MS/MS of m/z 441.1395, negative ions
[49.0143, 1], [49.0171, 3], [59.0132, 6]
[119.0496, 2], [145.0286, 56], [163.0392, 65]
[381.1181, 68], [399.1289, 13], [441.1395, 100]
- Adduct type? [M-H]-
- Formula: C20H26O11
- Determine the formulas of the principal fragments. 399.1289 C18H23O10-; 381.1181 C18H21O9-; 163.0392 C9H7O3-; 145.0286 C9H5O2-; 59.0132 C2H3O2-
- Assigned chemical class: Glycerolipids
- Origin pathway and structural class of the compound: Shikimates and Phenylpropanoids > Phenylpropanoids (C6-C3)
- Identify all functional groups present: ester; phenol; alcohol; glycoside; benzene ring
- Report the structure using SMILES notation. CC(=O)OCC(COC1OC(CO)C(O)C(O)C1O)OC(=O)C=Cc1ccc(O)cc1
- Library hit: Regaloside I
- Instrument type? Orbitrap ID-X
- Which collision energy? NCE 20
